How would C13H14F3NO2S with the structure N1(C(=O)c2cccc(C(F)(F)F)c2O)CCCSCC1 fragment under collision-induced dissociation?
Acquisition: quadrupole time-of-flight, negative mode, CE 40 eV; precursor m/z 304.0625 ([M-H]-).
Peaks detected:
304.0640 11 C13H13F3NO2S-
232.0587 15 C10H9F3NO2-
230.0431 100 C10H7F3NO2-
203.0315 8
161.0219 75 C7H4F3O-
160.0138 22 C7H3F3O-
132.0180 8 C6H3F3-
116.0532 35 C5H10NS-
